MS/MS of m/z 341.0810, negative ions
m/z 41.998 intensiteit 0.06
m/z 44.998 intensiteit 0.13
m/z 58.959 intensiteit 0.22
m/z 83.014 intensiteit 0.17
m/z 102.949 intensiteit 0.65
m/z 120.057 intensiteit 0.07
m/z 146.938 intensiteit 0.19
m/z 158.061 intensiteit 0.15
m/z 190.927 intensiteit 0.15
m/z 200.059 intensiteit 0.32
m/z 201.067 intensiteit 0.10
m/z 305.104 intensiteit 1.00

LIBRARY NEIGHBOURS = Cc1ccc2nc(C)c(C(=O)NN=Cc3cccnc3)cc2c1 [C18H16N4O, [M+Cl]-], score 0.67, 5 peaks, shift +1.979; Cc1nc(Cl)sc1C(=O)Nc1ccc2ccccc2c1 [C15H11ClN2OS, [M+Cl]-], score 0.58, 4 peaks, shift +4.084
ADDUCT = [M+Cl]-
NEUTRAL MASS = 306.1117
FORMULA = C17H14N4O2
FRAGMENTS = 305.104 C17H13N4O2-; 201.067 C11H9N2O2-; 158.061 C10H8NO-; 120.057 C6H6N3-; 41.998 CNO-
DIAGNOSTIC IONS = 41.998 = cyanate
SMILES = Cc1onc(-c2ccccc2)c1C(=O)NN=Cc1ccncc1
INSTRUMENT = Orbitrap ID-X, MSn scans merged into one pseudo-MS2
COLLISION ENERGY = stepped or merged NCE 15/20/40/60
